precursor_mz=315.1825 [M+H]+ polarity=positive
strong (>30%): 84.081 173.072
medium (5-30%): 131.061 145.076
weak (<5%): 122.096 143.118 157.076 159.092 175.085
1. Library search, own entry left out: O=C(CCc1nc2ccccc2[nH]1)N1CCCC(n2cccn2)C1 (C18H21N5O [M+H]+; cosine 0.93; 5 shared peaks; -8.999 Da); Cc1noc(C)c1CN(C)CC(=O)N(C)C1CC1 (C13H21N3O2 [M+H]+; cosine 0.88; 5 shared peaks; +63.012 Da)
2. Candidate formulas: C10H22N10S (+0.8 ppm), C17H22N4O2 (+3.0 ppm), C11H24F2N4O4 (-4.3 ppm), C14H26N4O2S (-7.7 ppm); 28 CHNOPSFCl formulas within 10 ppm
3. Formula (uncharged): C17H22N4O2
4. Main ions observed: 173.072 C10H9N2O+, 145.076 C9H9N2+, 131.061 C8H7N2+, 84.081 C5H10N+
5. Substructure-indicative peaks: 84.081 = tetrahydropyridinium (piperidine type)
6. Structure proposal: CNC(=O)C1CCCCN1C(=O)CCc1nc2ccccc2[nH]1
7. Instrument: Bruker timsTOF Pro 2
8. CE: 40 eV
9. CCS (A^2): 172.9
